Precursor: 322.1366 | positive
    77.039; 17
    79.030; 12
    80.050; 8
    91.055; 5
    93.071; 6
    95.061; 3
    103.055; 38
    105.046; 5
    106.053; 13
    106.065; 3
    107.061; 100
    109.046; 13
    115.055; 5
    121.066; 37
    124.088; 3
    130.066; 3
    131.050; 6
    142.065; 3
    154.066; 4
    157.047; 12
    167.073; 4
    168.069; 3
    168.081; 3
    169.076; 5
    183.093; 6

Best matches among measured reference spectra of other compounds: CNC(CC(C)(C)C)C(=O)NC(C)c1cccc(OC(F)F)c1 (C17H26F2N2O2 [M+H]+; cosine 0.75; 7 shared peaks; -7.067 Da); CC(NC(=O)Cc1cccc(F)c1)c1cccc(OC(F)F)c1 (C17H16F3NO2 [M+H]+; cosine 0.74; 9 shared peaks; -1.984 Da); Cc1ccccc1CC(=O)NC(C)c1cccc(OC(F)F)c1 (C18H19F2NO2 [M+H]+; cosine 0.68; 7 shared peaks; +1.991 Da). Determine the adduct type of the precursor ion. [M+H]+. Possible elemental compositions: C16H17F2N3O2 (+1.4 ppm), C13H18F3N3O3 (-2.2 ppm), C8H21F2N5O4S (+3.4 ppm), C10H20ClN7O3 (-7.1 ppm); 43 CHNOPSFCl formulas within 10 ppm. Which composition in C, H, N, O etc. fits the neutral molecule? C16H17F2N3O2. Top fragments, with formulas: 157.047 C8H7F2O+; 106.053 C6H6N2+. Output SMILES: CC(NC(=O)CCc1cccc(OC(F)F)c1)c1cnccn1. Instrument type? Bruker timsTOF Pro 2. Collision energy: 60 eV. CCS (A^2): 164.2.
